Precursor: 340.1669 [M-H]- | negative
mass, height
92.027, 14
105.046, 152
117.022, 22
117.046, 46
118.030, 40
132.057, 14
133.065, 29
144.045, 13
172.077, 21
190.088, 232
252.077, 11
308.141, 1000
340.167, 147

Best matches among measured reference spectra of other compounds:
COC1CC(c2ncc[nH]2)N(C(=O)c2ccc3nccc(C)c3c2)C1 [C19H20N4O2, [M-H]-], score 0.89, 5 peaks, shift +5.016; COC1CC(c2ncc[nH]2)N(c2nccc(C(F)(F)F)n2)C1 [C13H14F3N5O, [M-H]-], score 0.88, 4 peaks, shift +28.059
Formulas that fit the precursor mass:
C19H23N3O3 (+0.7 ppm), C17H28NO4P (-4.2 ppm), C12H20FN9O2 (+5.2 ppm), C10H28N7O2PS (-6.2 ppm), C13H28ClN3O5 (+7.1 ppm); 43 CHNOPSFCl formulas within 10 ppm
Top-ranked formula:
C19H23N3O3
Which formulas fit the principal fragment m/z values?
308.141 C18H18N3O2-; 190.088 C11H12NO2-; 118.030 C7H4NO-; 117.046 C7H5N2-; 105.046 C6H5N2-
Which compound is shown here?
2-[(4R)-1-(4-cyclobutoxybenzoyl)-4-methoxypyrrolidin-2-yl]-1H-imidazole
Annotation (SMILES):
C1CCC1Oc1ccc(C(=O)N2CC(OC)CC2c2ncc[nH]2)cc1
MS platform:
Bruker timsTOF Pro 2
CE:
stepped 20/40/60 eV
Collision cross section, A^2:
191.1
